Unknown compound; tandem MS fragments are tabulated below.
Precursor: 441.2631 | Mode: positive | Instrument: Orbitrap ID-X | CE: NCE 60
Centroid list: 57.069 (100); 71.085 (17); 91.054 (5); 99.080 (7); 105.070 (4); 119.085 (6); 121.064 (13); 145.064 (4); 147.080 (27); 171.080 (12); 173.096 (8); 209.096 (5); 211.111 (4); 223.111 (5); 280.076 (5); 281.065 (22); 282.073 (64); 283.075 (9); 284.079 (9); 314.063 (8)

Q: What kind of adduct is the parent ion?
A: [M+H-H2O]+
Q: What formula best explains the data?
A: C27H38O6
Q: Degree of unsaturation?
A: 9
Q: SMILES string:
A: C1C(O)C2C(CCC3=CC(=O)C=CC32C)C2CCC(O)(C(=O)COC(=O)CC(C)(C)C)C12C
Q: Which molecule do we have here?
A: prednisolone tebutate
